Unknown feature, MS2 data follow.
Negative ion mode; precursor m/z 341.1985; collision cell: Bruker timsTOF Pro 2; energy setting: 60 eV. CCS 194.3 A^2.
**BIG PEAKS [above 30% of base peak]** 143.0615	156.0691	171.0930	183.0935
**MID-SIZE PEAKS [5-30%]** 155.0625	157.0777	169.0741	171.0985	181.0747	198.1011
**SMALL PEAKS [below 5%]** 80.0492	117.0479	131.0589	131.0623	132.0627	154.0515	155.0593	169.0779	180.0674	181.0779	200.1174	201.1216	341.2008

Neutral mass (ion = [M-H]-): 341.1985 + 1.0073 = 342.2058 Da.
10 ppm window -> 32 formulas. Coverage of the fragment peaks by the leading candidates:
C19H26N4O2 +0.6 ppm, 89%
C11H30N6O4S +2.5 ppm, 76%
C12H23FN10O +5.1 ppm, 76%
C15H22N10 +8.4 ppm, 83%
C16H30N4O2S -9.3 ppm, 73%
Preferred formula C19H26N4O2 -- +0.6 ppm, RDBE 9, strongest fragment support.
Annotated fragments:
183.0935 C12H11N2-, loss of C7H14N2O2
171.0930 C11H11N2-, loss of C8H14N2O2
157.0777 C10H9N2-, loss of C9H16N2O2
156.0691 C10H8N2-, loss of C9H17N2O2
155.0625 C10H7N2-, loss of C9H18N2O2
143.0615 C9H7N2-, loss of C10H18N2O2
80.0492 C5H6N-, loss of C14H19N3O2
Q: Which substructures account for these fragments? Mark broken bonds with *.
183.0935 *CCC(CC*)c1nc2ccccc2[nH]1
Output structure COC1CCN(C(=O)N2CCC(c3nc4ccccc4[nH]3)CC2)CC1, formula C19H26N4O2.
